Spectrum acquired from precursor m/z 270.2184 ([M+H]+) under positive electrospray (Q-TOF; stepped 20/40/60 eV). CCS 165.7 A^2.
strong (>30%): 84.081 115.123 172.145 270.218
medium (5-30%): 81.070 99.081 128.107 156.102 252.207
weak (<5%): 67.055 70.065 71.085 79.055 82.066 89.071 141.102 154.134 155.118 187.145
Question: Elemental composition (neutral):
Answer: C14H27N3O2
Question: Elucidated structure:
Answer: CNC1CCN(C(=O)CNC(=O)CCC(C)C)CC1
